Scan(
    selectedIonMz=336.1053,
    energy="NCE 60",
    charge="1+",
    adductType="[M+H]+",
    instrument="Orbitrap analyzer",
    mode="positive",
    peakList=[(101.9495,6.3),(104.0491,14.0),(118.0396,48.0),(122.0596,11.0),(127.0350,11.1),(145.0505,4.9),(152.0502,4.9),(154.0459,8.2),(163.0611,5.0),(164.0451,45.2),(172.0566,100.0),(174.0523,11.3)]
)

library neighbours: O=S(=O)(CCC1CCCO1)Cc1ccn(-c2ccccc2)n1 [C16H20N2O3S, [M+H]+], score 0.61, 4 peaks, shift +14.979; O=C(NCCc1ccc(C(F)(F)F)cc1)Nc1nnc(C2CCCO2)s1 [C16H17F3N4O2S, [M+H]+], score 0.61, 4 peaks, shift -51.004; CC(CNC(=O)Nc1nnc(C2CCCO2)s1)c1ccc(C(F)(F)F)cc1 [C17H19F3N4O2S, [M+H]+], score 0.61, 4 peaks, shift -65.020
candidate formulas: C9H17ClF3N5O3 (+2.5 ppm), C10H23FNO6PS (+3.7 ppm), C14H20Cl2FN3O (+3.8 ppm), C15H12F3N5O (-4.1 ppm), C11H17N3O9 (+4.6 ppm); 37 CHNOPSFCl formulas within 5 ppm
formula: C15H12F3N5O
fragments: 174.0523 C8H7F3N+, 163.0611 C7H7N4O+, 154.0459 C8H6F2N+, 118.0396 C6H4N3+, 104.0491 C7H6N+
groups: amide; pyridine; pyrazole; pyrimidine; trifluoromethyl
smiles: CC(NC(=O)c1ccnc2ccnn12)c1ccc(C(F)(F)F)nc1
